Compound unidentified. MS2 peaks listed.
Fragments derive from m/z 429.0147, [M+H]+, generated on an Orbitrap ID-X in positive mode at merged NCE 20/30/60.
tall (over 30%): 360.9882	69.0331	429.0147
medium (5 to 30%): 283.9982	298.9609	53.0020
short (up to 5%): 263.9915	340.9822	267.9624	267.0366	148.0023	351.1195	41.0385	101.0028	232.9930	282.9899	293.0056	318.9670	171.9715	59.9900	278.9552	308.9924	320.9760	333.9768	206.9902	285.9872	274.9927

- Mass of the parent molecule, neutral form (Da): 428.0077
- Can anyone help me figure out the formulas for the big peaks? 360.9882 C13H9Cl2F2N4S+, 340.9822 C13H8Cl2FN4S+, 69.0331 C4H5O+, 53.0020 C3HO+
- Peak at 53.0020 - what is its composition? C3HO+
- Which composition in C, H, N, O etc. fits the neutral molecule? C17H12Cl2F2N4OS
- Top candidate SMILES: O=C(Nc1ncc(-c2cc(C(F)F)nn2-c2c(Cl)cccc2Cl)s1)C1CC1
- Name: BMS-3
